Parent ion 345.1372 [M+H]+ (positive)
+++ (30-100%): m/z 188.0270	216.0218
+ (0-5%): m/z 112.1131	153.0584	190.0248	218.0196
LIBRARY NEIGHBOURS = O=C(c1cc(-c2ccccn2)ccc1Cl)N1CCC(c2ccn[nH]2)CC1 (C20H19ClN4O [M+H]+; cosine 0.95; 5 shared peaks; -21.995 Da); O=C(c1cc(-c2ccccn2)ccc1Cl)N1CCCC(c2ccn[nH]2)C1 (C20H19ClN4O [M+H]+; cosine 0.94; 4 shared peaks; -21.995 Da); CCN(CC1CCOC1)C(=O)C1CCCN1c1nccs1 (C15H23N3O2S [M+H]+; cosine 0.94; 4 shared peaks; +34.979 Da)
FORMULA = C19H21ClN2O2
FRAGMENTS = 216.0218 C12H7ClNO+; 188.0270 C11H7ClN+
SMILES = O=C(c1cc(-c2ccccn2)ccc1Cl)N1CCCCC1CCO
INSTRUMENT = Bruker timsTOF Pro 2
COLLISION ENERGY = 40 eV
CCS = 177.9
